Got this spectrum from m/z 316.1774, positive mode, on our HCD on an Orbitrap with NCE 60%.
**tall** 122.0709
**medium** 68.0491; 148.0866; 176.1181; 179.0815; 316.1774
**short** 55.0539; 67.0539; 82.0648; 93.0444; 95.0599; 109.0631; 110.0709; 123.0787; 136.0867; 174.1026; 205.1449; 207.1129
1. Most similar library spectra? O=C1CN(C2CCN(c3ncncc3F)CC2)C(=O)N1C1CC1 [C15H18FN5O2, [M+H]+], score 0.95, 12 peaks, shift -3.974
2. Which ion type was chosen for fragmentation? [M+H]+
3. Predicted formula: C16H21N5O2
4. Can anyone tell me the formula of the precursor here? C16H22N5O2+
5. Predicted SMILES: Cc1cc(N2CCC(N3CC(=O)N(C4CC4)C3=O)CC2)ncn1
